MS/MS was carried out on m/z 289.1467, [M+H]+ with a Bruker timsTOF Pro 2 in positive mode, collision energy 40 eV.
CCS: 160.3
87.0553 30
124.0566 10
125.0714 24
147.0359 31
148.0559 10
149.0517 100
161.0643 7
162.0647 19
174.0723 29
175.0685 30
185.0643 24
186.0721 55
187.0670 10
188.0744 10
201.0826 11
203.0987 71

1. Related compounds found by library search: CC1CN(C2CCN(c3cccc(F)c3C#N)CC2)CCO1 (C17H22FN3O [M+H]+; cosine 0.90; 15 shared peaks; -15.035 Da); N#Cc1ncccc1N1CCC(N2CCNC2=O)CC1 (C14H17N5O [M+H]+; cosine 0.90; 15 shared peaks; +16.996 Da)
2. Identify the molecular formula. C15H17FN4O
3. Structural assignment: c1ccc(F)c(C#N)c1N1CCC(N2CCNC2=O)CC1
